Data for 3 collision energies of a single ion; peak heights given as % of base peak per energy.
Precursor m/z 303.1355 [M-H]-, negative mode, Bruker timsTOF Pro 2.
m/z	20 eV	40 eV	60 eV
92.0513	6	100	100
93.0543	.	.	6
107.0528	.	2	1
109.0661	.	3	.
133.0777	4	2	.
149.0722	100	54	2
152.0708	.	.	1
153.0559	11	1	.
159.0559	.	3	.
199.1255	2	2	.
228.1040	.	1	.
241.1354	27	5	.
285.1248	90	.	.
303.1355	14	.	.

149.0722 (C8H9N2O-) dominates at low energy and 92.0513 (C6H6N-) at high energy.
1. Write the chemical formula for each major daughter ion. 285.1248 C16H17N2O3-; 241.1354 C15H17N2O-; 153.0559 C8H9O3-; 149.0722 C8H9N2O-; 92.0513 C6H6N-
2. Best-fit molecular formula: C16H20N2O4
3. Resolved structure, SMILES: c1(NC(=O)CC2(C(=O)O)CCCC2)ccccc1C(=O)NC
